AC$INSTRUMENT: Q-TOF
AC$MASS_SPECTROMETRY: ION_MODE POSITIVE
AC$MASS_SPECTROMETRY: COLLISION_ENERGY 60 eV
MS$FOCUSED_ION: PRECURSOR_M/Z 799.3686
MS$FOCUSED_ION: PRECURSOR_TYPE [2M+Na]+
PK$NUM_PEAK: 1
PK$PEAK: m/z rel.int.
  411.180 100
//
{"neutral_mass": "388.1899", "formula": "C23H24N4O2", "precursor_ion": "C46H48N8NaO4+", "fragments": "411.180 C23H24N4NaO2+", "rdbe": "14"}
